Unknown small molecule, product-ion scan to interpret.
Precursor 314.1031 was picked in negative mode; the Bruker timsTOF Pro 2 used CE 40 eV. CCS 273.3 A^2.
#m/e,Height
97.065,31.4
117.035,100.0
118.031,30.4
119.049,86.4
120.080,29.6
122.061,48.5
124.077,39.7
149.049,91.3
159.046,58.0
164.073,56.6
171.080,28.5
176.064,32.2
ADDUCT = [M-H]-
FORMULA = C17H17NO5
SMILES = Cc1oc(CN(C)C(=O)C2Cc3ccccc3O2)cc1C(=O)O
NAME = 5-{[1-(2,3-dihydro-1-benzofuran-2-yl)-N-methylformamido]methyl}-2-methylfuran-3-carboxylic acid
